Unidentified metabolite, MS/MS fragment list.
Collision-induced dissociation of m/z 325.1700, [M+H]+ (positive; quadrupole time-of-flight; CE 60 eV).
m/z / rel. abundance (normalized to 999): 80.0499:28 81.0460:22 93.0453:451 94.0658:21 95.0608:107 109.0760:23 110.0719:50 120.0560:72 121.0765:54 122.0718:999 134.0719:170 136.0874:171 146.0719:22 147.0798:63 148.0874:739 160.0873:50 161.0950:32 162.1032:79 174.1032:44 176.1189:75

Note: [M+H]+ assumed; M = 325.1700 - 1.0073 = 324.1627 Da.
Only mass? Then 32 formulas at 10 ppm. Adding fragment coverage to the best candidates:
C13H18F2N8 +1.5 ppm, 100%
C15H24N4O2S +2.2 ppm, 100%
C20H21FN2O -3.3 ppm, 100%
C12H20N8O3 -9.6 ppm, 100%
No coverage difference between C15H24N4O2S and C13H18F2N8 was observed; formula = C15H24N4O2S (+2.2 ppm, RDBE 6).
Identify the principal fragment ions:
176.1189 C10H14N3+, loss of C5H11NO2S
162.1032 C9H12N3+, loss of C6H13NO2S
148.0874 C8H10N3+, loss of C7H15NO2S
136.0874 C7H10N3+, loss of C8H15NO2S
134.0719 C7H8N3+, loss of C8H17NO2S
122.0718 C6H8N3+, loss of C9H17NO2S
120.0560 C6H6N3+, loss of C9H19NO2S
95.0608 C5H7N2+, loss of C10H18N2O2S
93.0453 C5H5N2+, loss of C10H20N2O2S
Fragment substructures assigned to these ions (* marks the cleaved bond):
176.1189 *C1CCN(c2ncc(C)cn2)CC1
95.0608 *c1ncc(C)cn1
93.0453 *c1ncc(C)cn1
Match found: C15H24N4O2S / Cc1cnc(N2CCC(S(=O)(=O)N3CCCCC3)CC2)nc1
